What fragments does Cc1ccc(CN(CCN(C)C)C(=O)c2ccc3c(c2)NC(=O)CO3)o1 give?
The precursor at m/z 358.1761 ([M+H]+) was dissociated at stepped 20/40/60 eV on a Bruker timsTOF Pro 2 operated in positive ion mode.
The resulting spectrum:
• 95.0500:999
• 176.0354:79
• 219.0772:166
• 264.1350:182
• 358.1774:72
CCS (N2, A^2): 189.3
